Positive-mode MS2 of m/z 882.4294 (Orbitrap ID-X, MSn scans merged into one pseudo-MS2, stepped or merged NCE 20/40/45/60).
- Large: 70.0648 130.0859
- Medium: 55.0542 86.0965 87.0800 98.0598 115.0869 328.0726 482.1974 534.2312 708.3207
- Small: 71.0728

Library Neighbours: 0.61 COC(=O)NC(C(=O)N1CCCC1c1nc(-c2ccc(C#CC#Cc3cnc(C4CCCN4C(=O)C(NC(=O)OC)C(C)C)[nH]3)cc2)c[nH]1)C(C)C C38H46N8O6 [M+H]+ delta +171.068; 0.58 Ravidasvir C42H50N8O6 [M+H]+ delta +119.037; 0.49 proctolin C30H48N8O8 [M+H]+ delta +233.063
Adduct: [M+H]+
Formula: C49H55N9O7
Fragments: 130.0859 C6H12NO2+; 86.0965 C5H12N+; 70.0648 C4H8N+
Class: Amino acids, peptides, and analogues
Smiles: COC(=O)NC(C(=O)N1CCCC1c1ncc(-c2ccc3c(c2)OC(c2ccccc2)n2c-3cc3cc(-c4cnc(C5CCCN5C(=O)C(NC(=O)OC)C(C)C)[nH]4)ccc32)[nH]1)C(C)C
Name: Elbasvir
